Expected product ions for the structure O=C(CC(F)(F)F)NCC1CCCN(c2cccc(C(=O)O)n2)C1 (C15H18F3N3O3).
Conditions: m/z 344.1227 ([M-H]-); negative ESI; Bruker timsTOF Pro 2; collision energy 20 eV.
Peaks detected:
{"ms2": [[240.1138, 24, "C14H14N3O-"], [260.1067, 6], [284.1040, 13, "C15H14N3O3-"], [324.1174, 100, "C15H16F2N3O3-"], [344.1225, 12, "C15H17F3N3O3-"]]}
Collision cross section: 185.5
